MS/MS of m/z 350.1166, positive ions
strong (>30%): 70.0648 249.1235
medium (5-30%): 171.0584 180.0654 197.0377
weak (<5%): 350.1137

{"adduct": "[M+H]+", "neutral_mass": "349.1096", "candidate_formulas": "C16H19N3O4S (-0.9 ppm), C10H18F3N3O7 (-1.0 ppm), C12H23F3NO3PS (+1.4 ppm), C12H22ClF2NO6 (-3.0 ppm), C10H25Cl2N5O2S (-3.7 ppm); 45 CHNOPSFCl formulas within 5 ppm", "formula": "C16H19N3O4S", "fragments": "249.1235 C13H17N2O3+; 180.0654 C9H10NO3+; 70.0648 C4H8N+", "groups": "methoxy; urea; benzene ring; pyrrolidine; thiazole", "smiles": "COc1cc(NC(=O)N2CCC(Oc3nccs3)C2)cc(OC)c1", "instrument": "Orbitrap ID-X", "collision_energy": "20% (normalized)"}
